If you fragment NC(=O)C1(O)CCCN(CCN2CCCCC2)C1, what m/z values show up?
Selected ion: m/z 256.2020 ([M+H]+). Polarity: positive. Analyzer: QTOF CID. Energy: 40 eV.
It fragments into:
69.070 (25, C5H9+), 84.081 (33, C5H10N+), 112.112 (999, C7H14N+), 126.092 (283, C7H12NO+), 153.102 (33, C8H13N2O+), 171.113 (207, C8H15N2O2+)
